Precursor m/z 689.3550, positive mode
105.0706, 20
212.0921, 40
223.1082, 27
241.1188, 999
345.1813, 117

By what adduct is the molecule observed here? [2M+H]+
From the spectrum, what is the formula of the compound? C19H24N2O4
Main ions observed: 345.1813 C19H25N2O4+, 241.1188 C11H17N2O4+, 212.0921 C10H14NO4+
Give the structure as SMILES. CC(c1ccccc1)N1CC(C(=O)N2CCCC(C(=O)O)C2)CC1=O
MS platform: Bruker timsTOF Pro 2
CE: 40 eV
Collision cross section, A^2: 245.5
